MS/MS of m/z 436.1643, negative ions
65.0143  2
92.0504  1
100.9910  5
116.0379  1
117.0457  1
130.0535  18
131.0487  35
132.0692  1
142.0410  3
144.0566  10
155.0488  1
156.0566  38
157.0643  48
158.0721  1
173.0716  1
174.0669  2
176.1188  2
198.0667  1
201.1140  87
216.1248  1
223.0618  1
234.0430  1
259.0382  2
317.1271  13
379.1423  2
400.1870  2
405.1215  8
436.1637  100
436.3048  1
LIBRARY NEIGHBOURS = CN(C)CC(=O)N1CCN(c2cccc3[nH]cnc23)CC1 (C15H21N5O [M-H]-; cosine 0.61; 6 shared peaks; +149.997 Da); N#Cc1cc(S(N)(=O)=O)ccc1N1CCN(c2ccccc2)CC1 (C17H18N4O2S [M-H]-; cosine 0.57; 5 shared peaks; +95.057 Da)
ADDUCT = [M-H]-
FORMULA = C22H24ClN7O
SMILES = CNC(=O)c1ccccc1Nc1nc(Nc2ccc(N3CCNCC3)cc2)ncc1Cl
INSTRUMENT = Orbitrap ID-X, MSn scans merged into one pseudo-MS2
COLLISION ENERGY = stepped or merged NCE 20/40/45/60
